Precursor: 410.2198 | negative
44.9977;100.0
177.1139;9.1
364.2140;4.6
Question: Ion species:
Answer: [M+HCOO]-
Question: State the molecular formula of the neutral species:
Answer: C21H27N5O
Question: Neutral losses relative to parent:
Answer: CH2O2 (formic acid from the adduct) to 364.2140
Question: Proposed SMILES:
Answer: C=CCCC(NC(=O)N1CCN(c2nccnc2C)CC1)c1ccccc1
Question: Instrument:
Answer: Orbitrap ID-X
Question: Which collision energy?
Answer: stepped or merged NCE 15/20/60
